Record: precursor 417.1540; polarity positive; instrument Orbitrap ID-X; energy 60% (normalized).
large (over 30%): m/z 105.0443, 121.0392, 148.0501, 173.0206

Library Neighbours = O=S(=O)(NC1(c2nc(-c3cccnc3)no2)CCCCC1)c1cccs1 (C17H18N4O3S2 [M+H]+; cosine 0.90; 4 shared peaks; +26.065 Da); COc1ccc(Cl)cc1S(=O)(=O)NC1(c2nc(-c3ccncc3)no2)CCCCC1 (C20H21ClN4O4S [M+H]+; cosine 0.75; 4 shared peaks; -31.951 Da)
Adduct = [M+H]+
Neutral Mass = 416.1460
Candidate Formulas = C14H28N2O10S (+0.6 ppm), C22H24O8 (-0.9 ppm), C21H19F3N4O2 (+1.7 ppm); 91 CHNOPSFCl formulas within 5 ppm
Formula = C21H19F3N4O2
Fragments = 173.0206 C8H4F3O+, 148.0501 C7H6N3O+
Rdbe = 13
Groups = amide, benzene ring, pyridine, trifluoromethyl
Smiles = C1CCCC(NC(=O)c2ccc(C(F)(F)F)cc2)(c2nc(-c3ccncc3)no2)C1
